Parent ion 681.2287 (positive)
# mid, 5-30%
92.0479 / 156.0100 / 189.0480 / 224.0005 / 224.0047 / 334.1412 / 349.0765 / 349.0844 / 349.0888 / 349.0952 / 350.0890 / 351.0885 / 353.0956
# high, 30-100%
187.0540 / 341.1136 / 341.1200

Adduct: [2M+H]+
Formula: C15H20N2O5S
Smiles: CNS(=O)(=O)c1cccc(NC(=O)C(C(=O)O)C2CCCC2)c1
Instrument: Bruker timsTOF Pro 2
Collision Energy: stepped 20/40/60 eV
Ccs: 245.6
